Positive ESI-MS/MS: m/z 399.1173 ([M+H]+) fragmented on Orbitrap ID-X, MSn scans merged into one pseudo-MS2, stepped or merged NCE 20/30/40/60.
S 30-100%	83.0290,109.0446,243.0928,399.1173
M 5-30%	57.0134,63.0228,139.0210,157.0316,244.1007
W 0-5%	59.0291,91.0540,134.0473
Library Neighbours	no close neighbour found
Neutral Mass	398.1100
Candidate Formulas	C21H19FN2O3S (0.0 ppm), C11H15ClF4N10 (-1.4 ppm), C13H23F4O7P (-4.3 ppm), C14H23ClF4O6 (-4.8 ppm); 95 CHNOPSFCl formulas within 5 ppm
Formula	C21H19FN2O3S
Diagnostic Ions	109.0446 = fluorobenzyl; 91.0540 = benzyl/tropylium
Smiles	Cc1ccc(S(=O)(=O)NN=Cc2ccc(OCc3ccccc3F)cc2)cc1
